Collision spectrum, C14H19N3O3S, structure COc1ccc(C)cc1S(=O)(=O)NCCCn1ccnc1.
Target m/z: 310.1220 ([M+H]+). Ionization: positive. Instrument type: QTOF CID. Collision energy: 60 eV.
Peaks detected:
77.0399:22[C6H5+] 91.0553:100[C7H7+] 93.0712:6[C7H9+] 94.0421:3 105.0345:3[C7H5O+] 106.0418:4 109.0659:4[C7H9O+]
CCS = 170.9
